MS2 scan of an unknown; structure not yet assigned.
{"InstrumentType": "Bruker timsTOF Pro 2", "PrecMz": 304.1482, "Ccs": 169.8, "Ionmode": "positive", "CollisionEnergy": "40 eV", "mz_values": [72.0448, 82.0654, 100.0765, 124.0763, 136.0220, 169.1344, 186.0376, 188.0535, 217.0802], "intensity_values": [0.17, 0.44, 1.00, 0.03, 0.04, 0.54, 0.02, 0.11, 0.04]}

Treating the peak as [M+H]+ leaves a neutral of 304.1482 - 1.0073 = 303.1409 Da.
Accurate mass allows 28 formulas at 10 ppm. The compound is C16H21N3OS (+1.3 ppm, 8 rings plus double bonds).
Subformula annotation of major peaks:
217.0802 C12H13N2S+, loss of C4H9NO
188.0535 C11H10NS+, loss of C5H12N2O
169.1344 C9H17N2O+, loss of C7H5NS
136.0220 C7H6NS+, loss of C9H16N2O
100.0765 C5H10NO+, loss of C11H12N2S
82.0654 C5H8N+, loss of C11H14N2OS
72.0448 C3H6NO+, loss of C13H16N2S
Structural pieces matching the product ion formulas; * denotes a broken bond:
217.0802 *CN1CCCC1c1nc2ccccc2s1
188.0535 *CCCC(*)c1nc2ccccc2s1
169.1344 *C1CCCN1CCC(=O)N(C)C
136.0220 *c1nc2ccccc2s1
The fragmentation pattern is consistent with CN(C)C(=O)CCN1CCCC1c1nc2ccccc2s1, formula C16H21N3OS.
